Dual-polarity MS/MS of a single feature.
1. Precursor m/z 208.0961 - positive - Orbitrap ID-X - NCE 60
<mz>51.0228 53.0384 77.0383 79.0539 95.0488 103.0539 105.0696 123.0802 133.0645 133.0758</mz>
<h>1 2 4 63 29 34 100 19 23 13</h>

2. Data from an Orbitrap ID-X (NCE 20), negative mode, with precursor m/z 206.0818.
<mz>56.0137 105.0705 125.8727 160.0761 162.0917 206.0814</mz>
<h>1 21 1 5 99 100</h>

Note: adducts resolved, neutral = 207.0888 from 208.0961 as [M+H]+, 207.0891 from 206.0818 as [M-H]-.
1. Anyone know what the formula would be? C11H13NO3
2. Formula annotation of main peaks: from the [M-H]- precursor, 162.0917 C10H12NO-; 160.0761 C10H10NO-; 105.0705 C8H9-
3. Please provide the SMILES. Cc1ccc(C(=O)NCC(=O)O)cc1C
4. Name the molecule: 3,4-Dimethylhippuric acid
